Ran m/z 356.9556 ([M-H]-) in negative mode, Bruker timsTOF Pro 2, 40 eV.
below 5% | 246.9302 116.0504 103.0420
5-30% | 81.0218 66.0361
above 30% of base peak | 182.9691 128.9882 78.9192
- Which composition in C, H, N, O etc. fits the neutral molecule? C12H11BrN2O4S
- SMILES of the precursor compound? Cc1ccc(NS(=O)(=O)c2c[nH]c(C(=O)O)c2)c(Br)c1
- Proposed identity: 4-[(2-bromo-4-methylphenyl)sulfamoyl]-1H-pyrrole-2-carboxylic acid
